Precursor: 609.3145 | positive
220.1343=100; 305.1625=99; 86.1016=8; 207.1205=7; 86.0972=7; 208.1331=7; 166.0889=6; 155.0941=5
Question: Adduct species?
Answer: [2M+H]+
Question: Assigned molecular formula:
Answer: C15H20N4O3
Question: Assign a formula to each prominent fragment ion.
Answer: 305.1625 C15H21N4O3+, 220.1343 C13H18NO2+, 208.1331 C12H18NO2+, 155.0941 C6H11N4O+, 86.0972 C5H12N+
Question: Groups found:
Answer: tertiary amine, benzene ring
Question: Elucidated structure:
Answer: CCCN(Cc1nc(=O)[nH][nH]1)CC1COc2ccccc2O1
Question: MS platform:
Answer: Bruker timsTOF Pro 2
Question: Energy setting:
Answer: 60 eV
Question: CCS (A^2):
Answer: 236.1
